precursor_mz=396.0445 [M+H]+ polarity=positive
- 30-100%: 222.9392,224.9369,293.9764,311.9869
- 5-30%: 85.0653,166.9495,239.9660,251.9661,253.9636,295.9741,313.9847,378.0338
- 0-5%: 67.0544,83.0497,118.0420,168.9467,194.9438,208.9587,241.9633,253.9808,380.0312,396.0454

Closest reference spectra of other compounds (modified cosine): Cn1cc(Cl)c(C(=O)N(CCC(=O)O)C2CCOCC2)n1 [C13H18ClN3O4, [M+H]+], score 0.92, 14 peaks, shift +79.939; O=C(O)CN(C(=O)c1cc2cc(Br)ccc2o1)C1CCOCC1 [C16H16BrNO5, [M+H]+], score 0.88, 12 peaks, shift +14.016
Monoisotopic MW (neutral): 395.0368
What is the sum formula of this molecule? C17H18BrNO5
Interpreted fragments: 311.9869 C12H11BrNO4+; 293.9764 C12H9BrNO3+; 222.9392 C9H4BrO2+
Structure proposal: O=C(O)CCN(C(=O)c1cc2cccc(Br)c2o1)C1CCOCC1
MS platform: Bruker timsTOF Pro 2
Collision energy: stepped 20/40/60 eV
CCS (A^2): 178.7
